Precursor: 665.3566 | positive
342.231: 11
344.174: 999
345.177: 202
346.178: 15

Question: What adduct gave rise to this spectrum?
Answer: [2M+Na]+
Question: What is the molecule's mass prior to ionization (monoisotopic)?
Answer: 321.1841
Question: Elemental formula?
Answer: C20H23N3O
Question: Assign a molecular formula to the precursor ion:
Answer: C40H46N6NaO2+
Question: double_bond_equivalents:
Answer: 11
Question: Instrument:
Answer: Bruker timsTOF Pro 2
Question: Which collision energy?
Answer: 20 eV
Question: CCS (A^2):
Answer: 254.9
